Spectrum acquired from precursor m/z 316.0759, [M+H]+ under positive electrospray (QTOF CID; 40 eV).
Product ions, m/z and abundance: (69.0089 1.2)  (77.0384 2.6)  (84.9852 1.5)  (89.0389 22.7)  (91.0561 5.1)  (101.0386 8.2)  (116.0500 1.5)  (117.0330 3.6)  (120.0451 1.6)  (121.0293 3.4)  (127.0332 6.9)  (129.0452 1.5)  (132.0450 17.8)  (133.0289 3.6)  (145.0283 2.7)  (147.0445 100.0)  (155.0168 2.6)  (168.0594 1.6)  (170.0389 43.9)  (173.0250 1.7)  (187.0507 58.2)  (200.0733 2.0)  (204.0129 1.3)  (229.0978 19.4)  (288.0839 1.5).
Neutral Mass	315.0678
Fragments	170.0389 C6H8N3OS+; 147.0445 C9H7O2+; 127.0332 C5H7N2S+; 117.0330 C8H5O+; 101.0386 C8H5+
Diagnostic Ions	77.0384 = phenyl
Formula	C15H13N3O3S
Smiles	n1nc(C(C)C)sc1NC(=O)c1cc(=O)c2ccccc2o1
